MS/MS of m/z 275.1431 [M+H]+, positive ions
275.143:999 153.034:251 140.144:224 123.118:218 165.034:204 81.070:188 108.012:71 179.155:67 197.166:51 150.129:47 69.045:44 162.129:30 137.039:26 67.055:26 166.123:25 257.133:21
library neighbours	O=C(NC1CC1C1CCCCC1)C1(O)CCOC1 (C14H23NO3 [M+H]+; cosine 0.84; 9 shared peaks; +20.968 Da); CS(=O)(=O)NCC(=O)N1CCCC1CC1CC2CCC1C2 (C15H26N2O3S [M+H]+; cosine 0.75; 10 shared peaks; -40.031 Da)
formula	C12H22N2O3S
smiles	CS(=O)(=O)NCC(=O)N1CCCC1C1CCCC1
instrument	Bruker timsTOF Pro 2
collision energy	20 eV
ccs	163.1
